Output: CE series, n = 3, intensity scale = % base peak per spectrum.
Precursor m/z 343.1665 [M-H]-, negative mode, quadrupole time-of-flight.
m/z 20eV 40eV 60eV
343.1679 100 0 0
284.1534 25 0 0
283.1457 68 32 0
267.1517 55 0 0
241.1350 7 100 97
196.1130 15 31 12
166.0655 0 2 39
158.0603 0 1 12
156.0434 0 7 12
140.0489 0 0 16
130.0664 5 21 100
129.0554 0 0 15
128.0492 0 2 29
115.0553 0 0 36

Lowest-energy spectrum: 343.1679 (C19H23N2O4-) on top. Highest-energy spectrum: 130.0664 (C9H8N-) on top.
{"fragments": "284.1534 C17H20N2O2-, 283.1457 C17H19N2O2-, 267.1517 C17H19N2O-, 241.1350 C15H17N2O-, 196.1130 C14H14N-, 166.0655 C12H8N-, 158.0603 C10H8NO-, 156.0434 C10H6NO-", "formula": "C19H24N2O4", "smiles": "N(C(=O)C1CCN(C(C)=O)CC1)C1(C(=O)OC)CCc2ccccc21", "name": "methyl 1-(1-acetylpiperidine-4-amido)-2,3-dihydro-1H-indene-1-carboxylate"}
